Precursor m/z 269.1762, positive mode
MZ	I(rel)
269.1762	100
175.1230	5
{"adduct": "[M+H]+", "candidate_formulas": "C16H20N4 (+0.5 ppm), C12H25FO5 (+1.2 ppm), C8H24N6O2S (+2.9 ppm), C13H21FN4O (-3.8 ppm)", "formula": "C16H20N4", "fragments": "175.1230 C11H15N2+", "name": "N-{[2-(piperidin-1-yl)pyridin-4-yl]methyl}pyridin-2-amine", "smiles": "c1ccc(NCc2ccnc(N3CCCCC3)c2)nc1", "instrument": "Orbitrap ID-X", "collision_energy": "20% (normalized)"}
